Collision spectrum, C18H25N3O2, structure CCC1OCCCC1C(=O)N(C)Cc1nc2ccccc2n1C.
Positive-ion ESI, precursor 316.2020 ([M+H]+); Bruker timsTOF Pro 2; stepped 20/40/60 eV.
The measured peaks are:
71.049: 6 (C4H7O+)
77.039: 2 (C6H5+)
92.050: 3 (C6H6N+)
113.096: 8 (C7H13O+)
128.050: 2 (C9H6N+)
133.076: 16 (C8H9N2+)
145.077: 100 (C9H9N2+)
176.119: 74 (C10H14N3+)
316.203: 50 (C18H26N3O2+)
CCS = 175.4
